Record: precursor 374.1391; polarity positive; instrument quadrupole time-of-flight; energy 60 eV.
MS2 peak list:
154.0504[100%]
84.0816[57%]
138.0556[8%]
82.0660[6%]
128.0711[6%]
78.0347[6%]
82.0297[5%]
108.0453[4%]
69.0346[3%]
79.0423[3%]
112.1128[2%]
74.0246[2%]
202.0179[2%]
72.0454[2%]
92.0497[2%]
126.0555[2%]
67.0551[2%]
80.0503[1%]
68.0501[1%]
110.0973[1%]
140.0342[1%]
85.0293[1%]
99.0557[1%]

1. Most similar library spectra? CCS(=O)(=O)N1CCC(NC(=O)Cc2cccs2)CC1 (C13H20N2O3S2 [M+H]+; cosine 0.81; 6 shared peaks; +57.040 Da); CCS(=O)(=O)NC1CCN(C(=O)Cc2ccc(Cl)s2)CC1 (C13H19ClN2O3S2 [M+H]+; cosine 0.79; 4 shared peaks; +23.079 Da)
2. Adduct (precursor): [M+H]+
3. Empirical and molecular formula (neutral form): C15H23N3O6S
4. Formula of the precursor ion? C15H24N3O6S+
5. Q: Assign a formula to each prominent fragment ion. 138.0556 C7H8NO2+, 84.0816 C5H10N+, 82.0660 C5H8N+
6. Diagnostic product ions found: 84.0816 = tetrahydropyridinium (piperidine type)
7. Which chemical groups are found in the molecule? ester, methoxy, sulfonamide, carbamate, piperidine
8. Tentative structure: CCOC(=O)N1CCC(NS(=O)(=O)c2cc(C(=O)OC)n(C)c2)CC1
